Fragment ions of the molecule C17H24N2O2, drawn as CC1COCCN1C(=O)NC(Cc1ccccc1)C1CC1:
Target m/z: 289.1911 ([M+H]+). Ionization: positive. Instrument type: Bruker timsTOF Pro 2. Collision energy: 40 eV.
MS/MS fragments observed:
- Intense (over 30%): 70.0289 [C3H4NO+], 91.0544 [C7H7+], 102.0916 [C5H12NO+], 117.0702 [C9H9+], 145.1015 [C11H13+]
- Moderate (5 to 30%): 72.0446 [C3H6NO+], 84.0812 [C5H10N+], 105.0700 [C8H9+], 115.0542 [C9H7+], 116.0615 [C9H8+], 128.0689, 129.0699 [C10H9+], 130.0781 [C10H10+], 143.0861 [C11H11+]
- Faint (up to 5%): 100.0760 [C5H10NO+], 103.0541 [C8H7+]
